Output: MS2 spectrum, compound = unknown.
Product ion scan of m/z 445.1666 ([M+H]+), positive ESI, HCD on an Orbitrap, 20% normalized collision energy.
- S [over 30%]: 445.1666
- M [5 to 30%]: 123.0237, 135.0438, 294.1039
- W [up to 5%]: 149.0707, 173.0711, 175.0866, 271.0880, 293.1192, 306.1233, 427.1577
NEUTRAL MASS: 444.1598
PRECURSOR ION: C25H22FN4O3+
FRAGMENTS: 294.1039 C17H13FN3O+; 175.0866 C10H11N2O+; 149.0707 C8H9N2O+; 135.0438 C8H7O2+
DIAGNOSTIC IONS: 135.0438 = methylenedioxybenzyl or methoxybenzoyl
FORMULA: C25H21FN4O3
RDBE: 17
GROUPS: amide; methoxy; benzene ring; pyrazole; aryl fluoride
SMILES: COc1cccc(C(=O)NN=C(c2ccccc2F)c2c(C)[nH]n(-c3ccccc3)c2=O)c1
